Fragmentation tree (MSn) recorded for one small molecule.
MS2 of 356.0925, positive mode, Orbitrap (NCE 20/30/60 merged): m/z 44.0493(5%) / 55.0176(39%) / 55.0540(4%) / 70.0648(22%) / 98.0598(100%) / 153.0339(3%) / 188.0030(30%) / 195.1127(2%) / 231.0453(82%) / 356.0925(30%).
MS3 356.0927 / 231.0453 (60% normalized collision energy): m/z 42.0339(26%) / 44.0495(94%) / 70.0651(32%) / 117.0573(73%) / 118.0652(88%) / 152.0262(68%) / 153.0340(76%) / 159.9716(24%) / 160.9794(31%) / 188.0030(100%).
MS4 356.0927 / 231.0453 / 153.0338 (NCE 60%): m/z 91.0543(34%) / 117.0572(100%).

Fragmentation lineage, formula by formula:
C16H20Cl2N3O2+, minus C6H7NO2 gives C10H13Cl2N2+, minus C2H5ClN gives C8H8ClN+
adduct: [M+H]+
formula: C16H19Cl2N3O2
smiles: C1CCC(=O)NC1C(=O)N1CCN(c2c(Cl)cccc2Cl)CC1
